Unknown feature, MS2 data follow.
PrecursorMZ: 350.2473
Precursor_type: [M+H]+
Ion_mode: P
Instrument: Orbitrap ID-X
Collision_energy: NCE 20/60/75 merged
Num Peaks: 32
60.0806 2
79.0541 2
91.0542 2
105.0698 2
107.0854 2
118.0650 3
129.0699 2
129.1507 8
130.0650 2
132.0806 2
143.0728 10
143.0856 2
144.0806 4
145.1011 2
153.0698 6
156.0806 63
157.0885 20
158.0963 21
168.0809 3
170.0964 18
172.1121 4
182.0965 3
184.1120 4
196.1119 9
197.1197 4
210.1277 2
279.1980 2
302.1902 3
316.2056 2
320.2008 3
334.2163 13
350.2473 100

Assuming [M+H]+, subtracting the adduct gives 350.2473 - 1.0073 = 349.2400 Da for the neutral.
Mass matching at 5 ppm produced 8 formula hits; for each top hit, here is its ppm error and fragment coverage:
C24H31NO -1.5 ppm, 98%
C17H28FN7 +2.9 ppm, 81%
C21H32FNO2 -4.8 ppm, 39%
Best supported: C24H31NO, mass error -1.5 ppm, RDBE 10.
Here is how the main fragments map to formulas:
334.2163 C23H28NO+, loss of CH4
196.1119 C14H14N+, loss of C10H18O
170.0964 C12H12N+, loss of C12H20O
158.0963 C11H12N+, loss of C13H20O
157.0885 C11H11N+, loss of C13H21O
156.0806 C11H10N+, loss of C13H22O
143.0728 C10H9N+, loss of C14H23O
Likely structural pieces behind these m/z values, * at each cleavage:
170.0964 *CC1(C)C(c2cccnc2)=CCC1*
158.0963 *C1CC=C(c2cccnc2)C1(*)C
157.0885 *C1CC=C(c2cccnc2)C1(*)C
156.0806 *C1CC=C(c2cccnc2)C1(*)C
Structure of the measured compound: Abiraterone, C24H31NO, CC12CCC(O)CC1=CCC1C2CCC2(C)C(c3cccnc3)=CCC12.
